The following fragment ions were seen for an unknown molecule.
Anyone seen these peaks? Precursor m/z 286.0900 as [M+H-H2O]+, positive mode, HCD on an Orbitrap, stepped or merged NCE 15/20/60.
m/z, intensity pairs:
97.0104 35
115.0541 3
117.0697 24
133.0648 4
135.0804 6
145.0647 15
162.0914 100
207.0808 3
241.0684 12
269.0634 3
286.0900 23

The [M+H-H2O]+ assignment implies a neutral mass of 286.0900 + 17.0033 = 303.0933 Da.
We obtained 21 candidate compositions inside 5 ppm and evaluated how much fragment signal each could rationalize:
C8H19ClFN5O2S +0.3 ppm, 100%
C7H19FN5O3PS +0.9 ppm, 100%
C16H17NO3S +1.2 ppm, 100%
C13H18FNO4S -2.5 ppm, 100%
Fragment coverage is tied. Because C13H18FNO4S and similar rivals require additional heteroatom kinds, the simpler C16H17NO3S is chosen (+1.2 ppm; RDBE 9).
Formulas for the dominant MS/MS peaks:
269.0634 C16H13O2S+, loss of ammonia (H3N)
241.0684 C15H13OS+, loss of formamide (or NH3 + CO) (CH3NO)
162.0914 C10H12NO+, loss of C6H4OS
145.0647 C10H9O+, loss of C6H7NOS
135.0804 C9H11O+, loss of C7H5NOS
133.0648 C9H9O+, loss of C7H7NOS
117.0697 C9H9+, loss of C7H7NO2S
115.0541 C9H7+, loss of C7H9NO2S
97.0104 C5H5S+, loss of C11H11NO2
Here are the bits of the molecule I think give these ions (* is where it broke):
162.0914 *NCC(*)c1ccc2c(c1)CCO2
145.0647 *CC(*)c1ccc2c(c1)CCO2
135.0804 *C(*)c1ccc2c(c1)CCO2
133.0648 *C(*)c1ccc2c(c1)CCO2
Record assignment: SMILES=c1c(C(O)CNC(=O)Cc2ccsc2)ccc2c1CCO2; formula=C16H17NO3S
